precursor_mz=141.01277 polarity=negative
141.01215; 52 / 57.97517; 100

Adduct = [M-H]-
Neutral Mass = 142.0201
Formula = C5H6N2OS
Class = Diazines / Pyrimidines and pyrimidine derivatives
Groups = thiol; pyrimidine
Smiles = n1c(S)[nH]c(C)cc1=O
Name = methylthiouracil
Instrument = Orbitrap ID-X
Collision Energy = NCE 20
